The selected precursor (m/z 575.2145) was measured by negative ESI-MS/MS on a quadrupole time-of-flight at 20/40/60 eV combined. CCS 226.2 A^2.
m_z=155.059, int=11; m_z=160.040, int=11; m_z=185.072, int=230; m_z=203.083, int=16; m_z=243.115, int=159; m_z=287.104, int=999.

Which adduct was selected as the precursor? [2M-H]-
So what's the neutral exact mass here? 288.1110
Write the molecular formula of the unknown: C15H16N2O4
What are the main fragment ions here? 287.104 C15H15N2O4-, 243.115 C14H15N2O2-, 185.072 C11H9N2O-
How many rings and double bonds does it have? 9
List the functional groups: carboxylic acid; amide; benzene ring; indole; morpholine
Elucidated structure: O=C(O)CC1COCCN1C(=O)c1cccc2[nH]ccc12
